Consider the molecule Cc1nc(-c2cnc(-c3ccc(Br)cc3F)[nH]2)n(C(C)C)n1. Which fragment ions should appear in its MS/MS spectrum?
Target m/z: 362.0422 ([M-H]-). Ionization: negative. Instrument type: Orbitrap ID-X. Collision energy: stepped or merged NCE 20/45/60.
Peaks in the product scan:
362.0421 100 C15H14BrFN5-
319.9946 79 C12H8BrFN5-
318.9870 4 C12H7BrFN5-
291.9890 3
264.9781 7
263.9578 18
78.9188 69 Br-
